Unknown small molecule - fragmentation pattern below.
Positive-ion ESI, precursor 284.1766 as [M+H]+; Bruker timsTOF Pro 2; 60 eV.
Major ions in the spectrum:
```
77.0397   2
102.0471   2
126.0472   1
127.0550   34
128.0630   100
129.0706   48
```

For [M+H]+ the neutral molecule weighs 284.1766 - 1.0073 = 283.1693.
Considering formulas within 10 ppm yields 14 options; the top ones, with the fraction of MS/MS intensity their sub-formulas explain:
C14H22FN3O2 -1.0 ppm, 56%
C15H26NO2P -2.8 ppm, 56%
C17H21N3O +3.0 ppm, 100%
C7H19F2N9O +4.5 ppm, 46%
C10H18FN9 +8.5 ppm, 82%
Formula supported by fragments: C17H21N3O, +3.0 ppm, RDBE 9.
The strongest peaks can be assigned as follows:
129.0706 C10H9+, loss of C7H13N3O
128.0630 C10H8+, loss of C7H14N3O
127.0550 C10H7+, loss of C7H15N3O
Give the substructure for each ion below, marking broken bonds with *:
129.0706 *C1CCC(*)c2ccccc21
128.0630 *C1CCC(*)c2ccccc21
127.0550 *C1CCC(*)c2ccccc21
The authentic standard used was 11-[(5-tert-butyl-1,2,4-oxadiazol-3-yl)methyl]-11-azatricyclo[6.2.1.0,2,7]undeca-2,4,6-triene, C17H21N3O, SMILES CC(C)(C)c1nc(CN2C3CCC2c2ccccc23)no1.
